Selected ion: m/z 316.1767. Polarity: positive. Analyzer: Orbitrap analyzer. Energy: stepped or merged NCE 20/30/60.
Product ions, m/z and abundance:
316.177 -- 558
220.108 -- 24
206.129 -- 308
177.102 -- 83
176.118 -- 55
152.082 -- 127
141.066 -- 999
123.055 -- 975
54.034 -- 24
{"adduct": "[M+H]+", "neutral_mass": "315.1695", "candidate_formulas": "C16H21N5O2 (-0.3 ppm), C11H22ClN9 (+2.4 ppm), C11H24F3N5S (-3.3 ppm), C10H27Cl2N7 (-3.4 ppm), C11H21F4N5O (+3.8 ppm); 12 CHNOPSFCl formulas within 5 ppm", "formula": "C16H21N5O2", "fragments": "206.129 C11H16N3O+; 152.082 C7H10N3O+; 123.055 C6H7N2O+", "rdbe": "9", "smiles": "Cc1ccc(OCC2CCN(C(=O)c3cc(C)nn3C)C2)nn1"}
